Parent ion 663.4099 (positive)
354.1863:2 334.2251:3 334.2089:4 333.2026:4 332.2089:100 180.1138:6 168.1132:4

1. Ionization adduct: [2M+H]+
2. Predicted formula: C17H25N5O2
3. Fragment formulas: 332.2089 C17H26N5O2+; 180.1138 C9H14N3O+; 168.1132 C8H14N3O+
4. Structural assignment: C(=O)(NCC1CCCOC1c1cn[nH]c1)c1c(C)nn(CC)c1C
5. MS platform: Bruker timsTOF Pro 2
6. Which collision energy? 20 eV
7. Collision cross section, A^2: 261.4
